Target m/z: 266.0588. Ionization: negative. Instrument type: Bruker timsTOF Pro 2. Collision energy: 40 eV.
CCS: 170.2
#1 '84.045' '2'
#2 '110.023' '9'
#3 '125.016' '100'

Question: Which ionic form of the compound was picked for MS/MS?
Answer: [M-H]-
Question: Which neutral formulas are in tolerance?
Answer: C11H16ClF2NS (+0.3 ppm), C13H14ClNO3 (-0.5 ppm), C7H14F4NO3P (+5.0 ppm); 28 CHNOPSFCl formulas within 10 ppm
Question: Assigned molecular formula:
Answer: C13H14ClNO3
Question: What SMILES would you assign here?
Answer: c1ccc(Cl)c(CCNC(=O)C2CC2C(=O)O)c1
